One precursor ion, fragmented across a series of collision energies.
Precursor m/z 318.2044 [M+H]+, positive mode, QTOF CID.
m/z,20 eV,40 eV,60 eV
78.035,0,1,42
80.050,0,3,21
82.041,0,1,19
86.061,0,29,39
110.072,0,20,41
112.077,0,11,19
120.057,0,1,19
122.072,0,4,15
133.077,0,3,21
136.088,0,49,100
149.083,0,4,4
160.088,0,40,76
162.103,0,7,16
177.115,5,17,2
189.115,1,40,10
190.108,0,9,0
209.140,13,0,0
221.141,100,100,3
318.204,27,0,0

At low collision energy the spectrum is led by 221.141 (C11H17N4O+); at high energy, 136.088 (C7H10N3+) takes over.
Question: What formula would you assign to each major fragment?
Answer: 221.141 C11H17N4O+; 209.140 C10H17N4O+; 189.115 C10H13N4+; 177.115 C9H13N4+; 162.103 C9H12N3+; 160.088 C9H10N3+; 136.088 C7H10N3+; 133.077 C8H9N2+
Question: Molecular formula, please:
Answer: C15H23N7O
Question: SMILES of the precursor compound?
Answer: CCn1ncnc1CN1CC(OC)CC1c1nc(C2CC2)n[nH]1
